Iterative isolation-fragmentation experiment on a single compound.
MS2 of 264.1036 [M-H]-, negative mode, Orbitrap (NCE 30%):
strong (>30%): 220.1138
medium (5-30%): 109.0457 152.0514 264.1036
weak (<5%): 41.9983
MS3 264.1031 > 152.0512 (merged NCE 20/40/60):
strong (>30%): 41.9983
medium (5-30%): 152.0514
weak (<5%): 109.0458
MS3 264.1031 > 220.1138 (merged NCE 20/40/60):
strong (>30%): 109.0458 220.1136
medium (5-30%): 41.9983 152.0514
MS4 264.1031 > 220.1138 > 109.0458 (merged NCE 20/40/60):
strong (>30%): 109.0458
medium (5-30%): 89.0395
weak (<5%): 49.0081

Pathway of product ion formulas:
C14H15FNO3- -(C6H8O2)-> C8H7FNO-
C14H15FNO3- -(CO2)-> C13H15FNO- -(C6H9NO)-> C7H6F-
formula: C14H16FNO3
smiles: Fc1ccc(C(=O)N2CCCC(C(=O)O)C2)cc1C
